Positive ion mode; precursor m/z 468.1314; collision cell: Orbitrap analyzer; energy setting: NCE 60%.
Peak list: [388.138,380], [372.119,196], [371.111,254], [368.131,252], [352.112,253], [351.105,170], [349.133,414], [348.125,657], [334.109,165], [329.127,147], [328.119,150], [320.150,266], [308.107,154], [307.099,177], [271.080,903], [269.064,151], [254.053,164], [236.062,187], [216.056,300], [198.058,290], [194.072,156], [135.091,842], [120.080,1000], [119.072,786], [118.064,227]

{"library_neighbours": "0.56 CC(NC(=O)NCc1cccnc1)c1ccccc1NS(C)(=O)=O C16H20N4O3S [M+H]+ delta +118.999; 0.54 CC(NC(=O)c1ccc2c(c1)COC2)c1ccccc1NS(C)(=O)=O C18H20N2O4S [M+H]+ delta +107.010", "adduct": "[M+H]+", "candidate_formulas": "C20H20F3N5O3S (+0.5 ppm), C19H19F2N5O7 (-2.4 ppm), C14H23Cl2F4N7O2 (+3.2 ppm), C13H25Cl2F2N7O5 (-4.5 ppm); 155 CHNOPSFCl formulas within 5 ppm", "formula": "C20H20F3N5O3S", "fragments": "388.138 C19H17F3N5O+, 348.125 C19H15FN5O+, 198.058 C9H12NO2S+", "rdbe": "12", "smiles": "CN(c1cccc(CNc2nc(Nc3ccc(O)cc3)ncc2C(F)(F)F)c1)S(C)(=O)=O"}
